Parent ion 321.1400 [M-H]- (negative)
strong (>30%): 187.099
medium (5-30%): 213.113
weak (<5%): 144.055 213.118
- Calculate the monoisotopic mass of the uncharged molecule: 322.1463
- Formulas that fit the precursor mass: C15H22N4O2S (+2.9 ppm), C14H24ClFN2O3 (+4.1 ppm), C19H24ClFO (-8.4 ppm), C20H22N2S (-9.6 ppm); 39 CHNOPSFCl formulas within 10 ppm
- What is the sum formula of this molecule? C15H22N4O2S
- Precursor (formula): C15H21N4O2S-
- Can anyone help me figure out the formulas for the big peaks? 213.113 C12H13N4-, 187.099 C10H11N4-
- Title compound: 2-({[1-(ethanesulfonyl)propan-2-yl](methyl)amino}methyl)quinazolin-4-amine
- Molecular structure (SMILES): S(=O)(=O)(CC)CC(C)N(C)Cc1nc(N)c2ccccc2n1
- Instrument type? Bruker timsTOF Pro 2
- Collision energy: 20 eV
- Collision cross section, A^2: 171.4
